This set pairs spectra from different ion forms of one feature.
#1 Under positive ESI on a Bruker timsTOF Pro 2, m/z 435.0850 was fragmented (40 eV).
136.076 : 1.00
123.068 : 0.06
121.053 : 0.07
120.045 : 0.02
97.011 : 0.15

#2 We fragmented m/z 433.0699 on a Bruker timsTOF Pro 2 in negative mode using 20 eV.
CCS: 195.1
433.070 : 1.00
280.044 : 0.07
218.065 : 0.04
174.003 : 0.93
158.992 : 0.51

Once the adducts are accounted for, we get 434.0777 from 435.0850 as [M+H]+; 434.0772 from 433.0699 as [M-H]-.
1. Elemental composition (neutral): C20H19FN2O4S2
2. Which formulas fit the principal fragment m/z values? from the [M-H]- precursor, 218.065 C12H12NOS-; 174.003 C6H5FNO2S-; 158.992 C6H4FO2S-
3. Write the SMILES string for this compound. COc1ccccc1N(CC(=O)NCc1cccs1)S(=O)(=O)c1ccc(F)cc1
